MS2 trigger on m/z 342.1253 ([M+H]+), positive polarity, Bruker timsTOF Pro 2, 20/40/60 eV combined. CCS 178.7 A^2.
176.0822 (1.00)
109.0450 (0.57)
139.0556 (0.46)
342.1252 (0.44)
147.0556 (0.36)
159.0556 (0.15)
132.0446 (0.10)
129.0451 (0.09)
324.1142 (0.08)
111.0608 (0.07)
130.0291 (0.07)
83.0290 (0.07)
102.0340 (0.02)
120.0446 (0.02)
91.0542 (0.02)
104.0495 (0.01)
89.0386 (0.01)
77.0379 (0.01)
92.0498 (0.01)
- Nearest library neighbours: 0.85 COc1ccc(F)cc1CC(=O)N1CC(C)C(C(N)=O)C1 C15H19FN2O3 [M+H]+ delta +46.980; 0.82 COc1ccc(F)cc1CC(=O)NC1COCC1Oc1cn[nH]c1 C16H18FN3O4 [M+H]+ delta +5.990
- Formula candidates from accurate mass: C18H16FN3O3 (+1.3 ppm), C16H18F3N3S (+2.0 ppm), C17H21ClFNO3 (-4.0 ppm), C12H25Cl2N5S (-8.1 ppm); 63 CHNOPSFCl formulas within 10 ppm
- Elemental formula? C18H16FN3O3
- Determine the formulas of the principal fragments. 176.0822 C9H10N3O+; 159.0556 C9H7N2O+; 147.0556 C8H7N2O+; 139.0556 C8H8FO+; 109.0450 C7H6F+
- How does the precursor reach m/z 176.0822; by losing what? C9H7FO2
- Marker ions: 109.0450 = fluorobenzyl
- Predicted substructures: amide; methoxy; benzene ring; pyrimidine; aryl fluoride
- Output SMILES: c1(=O)[nH]c(CNC(=O)Cc2cc(F)ccc2OC)nc2ccccc12
- Name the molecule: 2-(5-fluoro-2-methoxyphenyl)-N-[(4-oxo-3,4-dihydroquinazolin-2-yl)methyl]acetamide
